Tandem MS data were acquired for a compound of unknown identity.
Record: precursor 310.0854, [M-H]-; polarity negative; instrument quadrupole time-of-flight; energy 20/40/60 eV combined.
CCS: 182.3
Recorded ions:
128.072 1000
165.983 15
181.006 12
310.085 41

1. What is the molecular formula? C15H18ClNO4
2. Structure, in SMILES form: COc1ccc(Cl)cc1CC(=O)N1CCCCC1C(=O)O
